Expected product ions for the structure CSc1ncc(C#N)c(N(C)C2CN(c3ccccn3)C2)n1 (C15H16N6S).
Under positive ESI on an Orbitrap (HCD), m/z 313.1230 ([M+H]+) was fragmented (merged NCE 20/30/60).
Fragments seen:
5-30% | 96.0440, 134.0597, 132.0679 [C8H8N2+], 219.0700 [C10H11N4S+], 116.0492 [C8H6N+], 265.1194 [C14H13N6+]
above 30% of base peak | 133.0757 [C8H9N2+], 313.1227 [C15H17N6S+]
